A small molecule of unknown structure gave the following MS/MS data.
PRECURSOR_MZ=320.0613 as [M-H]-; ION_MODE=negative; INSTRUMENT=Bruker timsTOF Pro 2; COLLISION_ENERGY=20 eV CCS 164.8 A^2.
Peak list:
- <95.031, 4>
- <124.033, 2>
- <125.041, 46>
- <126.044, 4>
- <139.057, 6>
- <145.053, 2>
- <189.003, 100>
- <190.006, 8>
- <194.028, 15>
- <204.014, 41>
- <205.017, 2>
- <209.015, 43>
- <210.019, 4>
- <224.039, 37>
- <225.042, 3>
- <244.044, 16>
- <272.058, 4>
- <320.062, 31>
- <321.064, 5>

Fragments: 244.044 C10H11FNO3S-, 224.039 C10H10NO3S-, 209.015 C9H7NO3S-, 204.014 C7H7FNO3S-, 189.003 C7H6FO3S-, 125.041 C7H6FO-, 95.031 C6H4F-
Formula: C12H16FNO6S
Smiles: COCC(C)(NS(=O)(=O)c1cccc(OC)c1F)C(=O)O
